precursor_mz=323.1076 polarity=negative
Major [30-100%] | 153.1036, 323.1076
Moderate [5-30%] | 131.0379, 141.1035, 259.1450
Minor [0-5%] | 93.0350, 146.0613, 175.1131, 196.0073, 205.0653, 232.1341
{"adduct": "[M-H]-", "formula": "C15H20N2O4S", "fragments": "141.1035 C7H13N2O-", "name": "2-(1-benzofuran-2-sulfonamido)-N,4-dimethylpentanamide", "smiles": "C(C(C)C)C(NS(=O)(=O)c1cc2ccccc2o1)C(=O)NC", "instrument": "Bruker timsTOF Pro 2", "collision_energy": "20 eV", "ccs": "174.3"}
